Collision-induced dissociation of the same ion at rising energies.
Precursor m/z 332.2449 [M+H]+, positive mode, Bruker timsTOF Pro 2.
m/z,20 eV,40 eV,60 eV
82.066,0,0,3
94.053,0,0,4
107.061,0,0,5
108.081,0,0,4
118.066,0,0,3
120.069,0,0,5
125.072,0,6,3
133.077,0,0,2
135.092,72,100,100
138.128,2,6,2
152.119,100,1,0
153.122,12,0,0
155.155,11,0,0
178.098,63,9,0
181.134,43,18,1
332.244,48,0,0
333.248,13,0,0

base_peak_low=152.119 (C8H14N3+); base_peak_high=135.092 (C8H11N2+)
- For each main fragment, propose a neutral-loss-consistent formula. 181.134 C10H17N2O+, 178.098 C9H12N3O+, 155.155 C9H19N2+, 152.119 C8H14N3+, 135.092 C8H11N2+
- Molecular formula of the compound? C18H29N5O
- Structure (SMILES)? C=C(C)CN1CCC(NC(=O)NCc2cn3c(n2)CCCC3)CC1
